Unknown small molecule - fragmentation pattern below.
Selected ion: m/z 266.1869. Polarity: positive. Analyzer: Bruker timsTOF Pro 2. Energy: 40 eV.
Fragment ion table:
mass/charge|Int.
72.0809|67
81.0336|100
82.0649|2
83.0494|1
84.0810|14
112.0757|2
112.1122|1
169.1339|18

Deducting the [M+H]+ adduct from the precursor gives 266.1869 - 1.0073 = 265.1796 Da.
Formula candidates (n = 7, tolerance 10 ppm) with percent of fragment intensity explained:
C7H23N9S -0.3 ppm, 51%
C14H23N3O2 +2.2 ppm, 100%
C7H20FN9O +8.1 ppm, 51%
Most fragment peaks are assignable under C14H23N3O2, so it is kept (+2.2 ppm, RDBE 5).
With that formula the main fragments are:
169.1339 C9H17N2O+, loss of C5H7NO
84.0810 C5H10N+, loss of C9H14N2O2
81.0336 C5H5O+, loss of C9H19N3O
72.0809 C4H10N+, loss of C10H14N2O2
Answer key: 3-{[ethyl(methyl)amino]methyl}-N-[(furan-2-yl)methyl]pyrrolidine-1-carboxamide (C14H23N3O2); SMILES CCN(C)CC1CCN(C(=O)NCc2ccco2)C1
